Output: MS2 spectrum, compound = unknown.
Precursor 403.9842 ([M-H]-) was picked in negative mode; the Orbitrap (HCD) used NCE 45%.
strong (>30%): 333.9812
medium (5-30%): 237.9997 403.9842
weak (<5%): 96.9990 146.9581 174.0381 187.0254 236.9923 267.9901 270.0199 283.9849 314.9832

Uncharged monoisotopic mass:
404.9928
Which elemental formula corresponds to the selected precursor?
C13H8F6NO3S2-
Can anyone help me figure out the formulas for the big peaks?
237.9997 C10H8NO2S2-
m/z 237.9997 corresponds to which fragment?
C10H8NO2S2-
Loss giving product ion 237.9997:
C3F6O
Determine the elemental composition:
C13H9F6NO3S2
What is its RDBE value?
7
Compound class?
Benzene and substituted derivatives / Sulfanilides
Predicted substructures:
alcohol; aniline nitrogen; sulfonamide; benzene ring; thiophene; trifluoromethyl
Tentative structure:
O=S(=O)(Nc1ccc(C(O)(C(F)(F)F)C(F)(F)F)cc1)c1cccs1
